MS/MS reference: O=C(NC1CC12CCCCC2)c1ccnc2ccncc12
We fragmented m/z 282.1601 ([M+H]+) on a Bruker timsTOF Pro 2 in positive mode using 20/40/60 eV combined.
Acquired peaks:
-----
[103.0426] 12
[129.0454] 6
[130.0535] 24
[157.0407] 2
[159.0567] 5
[168.0572] 4
[174.0673] 22
[185.0598] 3
[186.0672] 14
[200.0827] 2
[237.1395] 3
[282.1609] 100
-----
